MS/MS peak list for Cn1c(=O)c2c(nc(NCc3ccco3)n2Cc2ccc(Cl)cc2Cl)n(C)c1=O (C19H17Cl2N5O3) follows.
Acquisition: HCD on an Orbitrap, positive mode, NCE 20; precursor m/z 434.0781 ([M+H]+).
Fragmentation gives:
81.0332 47 C5H5O+
158.9761 32 C7H5Cl2+
239.0019 9
275.1010 21 C12H13N5O3+
330.0746 9 C15H13ClN5O2+
331.0831 11
366.0511 100 C15H14Cl2N5O2+
434.0775 96 C19H18Cl2N5O3+
